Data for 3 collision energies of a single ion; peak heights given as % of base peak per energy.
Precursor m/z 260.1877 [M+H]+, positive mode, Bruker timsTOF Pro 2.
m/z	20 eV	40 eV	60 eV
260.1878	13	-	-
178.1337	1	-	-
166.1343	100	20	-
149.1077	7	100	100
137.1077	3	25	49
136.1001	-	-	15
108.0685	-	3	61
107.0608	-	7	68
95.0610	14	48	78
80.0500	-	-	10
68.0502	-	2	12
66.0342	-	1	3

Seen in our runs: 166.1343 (C9H16N3+) tops the low-energy scan, 149.1077 (C9H13N2+) tops the high-energy scan.
What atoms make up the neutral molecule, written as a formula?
C14H21N5
Proposed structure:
Cc1n[nH]cc1CNCCc1cn2c(n1)CCCC2
What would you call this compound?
(2-{5H,6H,7H,8H-imidazo[1,2-a]pyridin-2-yl}ethyl)[(3-methyl-1H-pyrazol-4-yl)methyl]amine
